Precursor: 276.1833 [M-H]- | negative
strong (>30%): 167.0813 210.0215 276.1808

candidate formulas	C14H23N5O (+1.1 ppm), C14H31NS2 (+2.8 ppm), C12H28N3O2P (-4.8 ppm); 4 CHNOPSFCl formulas within 5 ppm
formula	C14H23N5O
name	1-(piperidin-1-yl)-2-[4-(4H-1,2,4-triazol-3-yl)piperidin-1-yl]ethan-1-one
smiles	O=C(CN1CCC(c2ncn[nH]2)CC1)N1CCCCC1
instrument	Orbitrap ID-X
collision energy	NCE 30%
